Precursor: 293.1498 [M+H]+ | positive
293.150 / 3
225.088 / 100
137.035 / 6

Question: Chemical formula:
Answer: C15H20N2O4
Question: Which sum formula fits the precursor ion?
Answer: C15H21N2O4+
Question: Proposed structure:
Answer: O=C(Nc1ccc(OC2CCCC2)nc1)C1(O)CCOC1
Question: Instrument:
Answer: Bruker timsTOF Pro 2
Question: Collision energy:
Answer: 20 eV
Question: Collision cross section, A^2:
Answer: 175.6
